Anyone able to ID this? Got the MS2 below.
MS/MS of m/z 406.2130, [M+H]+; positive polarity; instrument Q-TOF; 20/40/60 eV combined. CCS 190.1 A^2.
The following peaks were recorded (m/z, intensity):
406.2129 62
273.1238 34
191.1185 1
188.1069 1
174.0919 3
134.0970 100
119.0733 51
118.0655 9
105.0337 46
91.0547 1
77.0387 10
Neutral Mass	405.2052
Precursor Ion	C24H28N3O3+
Fragments	134.0970 C9H12N+; 119.0733 C8H9N+; 105.0337 C7H5O+
Diagnostic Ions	105.0337 = benzoyl; 77.0387 = phenyl
Formula	C24H27N3O3
Rdbe	13
Groups	amide, lactam, benzene ring, piperazine
Smiles	c1(C(=O)N2CCN(C(=O)C3CC(=O)N(c4ccccc4CC)C3)CC2)ccccc1
